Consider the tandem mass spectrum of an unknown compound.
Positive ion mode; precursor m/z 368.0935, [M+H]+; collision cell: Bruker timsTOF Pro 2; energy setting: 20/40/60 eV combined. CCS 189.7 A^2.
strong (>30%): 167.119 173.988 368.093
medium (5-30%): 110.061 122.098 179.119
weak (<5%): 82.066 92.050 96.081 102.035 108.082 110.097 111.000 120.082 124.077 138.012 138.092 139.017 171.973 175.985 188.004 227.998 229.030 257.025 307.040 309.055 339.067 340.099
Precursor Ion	C17H20Cl2N3O2+
Formula	C17H19Cl2N3O2
Rdbe	9
Groups	lactam; tertiary amine; benzene ring; pyrrolidine; aryl chloride
Smiles	O=C1CC2(CCN(C3CCN(c4ccc(Cl)cc4Cl)C3=O)C2)CN1
Name	7-[1-(2,4-dichlorophenyl)-2-oxopyrrolidin-3-yl]-2,7-diazaspiro[4.4]nonan-3-one
